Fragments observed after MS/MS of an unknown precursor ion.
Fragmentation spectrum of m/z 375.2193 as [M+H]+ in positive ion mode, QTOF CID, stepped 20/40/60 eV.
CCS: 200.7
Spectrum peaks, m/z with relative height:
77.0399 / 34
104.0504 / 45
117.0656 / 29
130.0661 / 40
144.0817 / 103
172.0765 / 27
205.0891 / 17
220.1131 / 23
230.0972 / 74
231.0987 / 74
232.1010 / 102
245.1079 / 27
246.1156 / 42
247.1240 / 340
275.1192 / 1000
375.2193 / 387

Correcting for [M+H]+, the parent compound comes out at 375.2193 - 1.0073 = 374.2120 Da.
Note: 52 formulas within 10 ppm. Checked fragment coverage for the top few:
C23H26N4O +3.6 ppm, 95%
C15H27F5N4O +4.1 ppm, 83%
C13H24F2N10O +4.7 ppm, 92%
C15H30N6O3S +5.4 ppm, 88%
We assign C23H26N4O, which fits the MS/MS peaks best (+3.6 ppm; RDBE = 13).
Diagnostic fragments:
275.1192 C18H15N2O+, loss of C5H12N2
247.1240 C17H15N2+, loss of C6H12N2O
246.1156 C17H14N2+, loss of C6H13N2O
232.1010 C16H12N2+, loss of C7H15N2O
230.0972 C17H12N+, loss of C6H15N3O
Candidate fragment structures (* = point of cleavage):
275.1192 *C(=O)c1cn(-c2ccccc2)nc1-c1ccc(C)cc1C
247.1240 *c1cn(-c2ccccc2)nc1-c1ccc(C)cc1C
246.1156 *c1cn(-c2ccccc2)nc1-c1ccc(C)cc1C
So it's Cc1ccc(-c2nn(-c3ccccc3)cc2C(=O)N(C)C2CCNC2)c(C)c1, which fits C23H26N4O.
